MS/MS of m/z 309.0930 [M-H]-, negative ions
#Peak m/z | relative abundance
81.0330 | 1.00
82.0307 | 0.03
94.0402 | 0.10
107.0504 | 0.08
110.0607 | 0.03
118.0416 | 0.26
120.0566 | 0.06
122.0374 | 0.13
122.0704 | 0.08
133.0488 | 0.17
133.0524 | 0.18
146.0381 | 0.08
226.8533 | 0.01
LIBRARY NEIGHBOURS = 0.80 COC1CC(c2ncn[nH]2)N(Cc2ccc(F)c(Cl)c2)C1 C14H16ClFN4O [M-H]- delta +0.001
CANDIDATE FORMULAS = C12H23O5PS (-0.3 ppm), C14H16ClFN4O (+2.0 ppm), C22H14O2 (+2.9 ppm), C10H18N2O9 (-3.1 ppm), C14H15F5O2 (+3.4 ppm); 54 CHNOPSFCl formulas within 10 ppm
FORMULA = C14H16ClFN4O
SMILES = COC1CC(c2ncn[nH]2)N(Cc2cc(F)ccc2Cl)C1
INSTRUMENT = Bruker timsTOF Pro 2
COLLISION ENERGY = 40 eV
CCS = 182.7
